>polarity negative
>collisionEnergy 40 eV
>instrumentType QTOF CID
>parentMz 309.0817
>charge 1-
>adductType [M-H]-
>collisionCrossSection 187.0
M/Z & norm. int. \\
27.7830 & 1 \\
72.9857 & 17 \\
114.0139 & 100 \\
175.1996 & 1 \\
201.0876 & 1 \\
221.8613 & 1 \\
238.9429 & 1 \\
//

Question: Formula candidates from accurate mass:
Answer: C13H15FN4O2S (-3.2 ppm), C12H20Cl2F4 (+3.7 ppm), C15H18O5S (+4.8 ppm); 57 CHNOPSFCl formulas within 10 ppm
Question: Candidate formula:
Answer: C13H15FN4O2S
Question: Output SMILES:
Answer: O=C(Nc1nnc(C)s1)NC(C)c1ccc(OC)c(F)c1
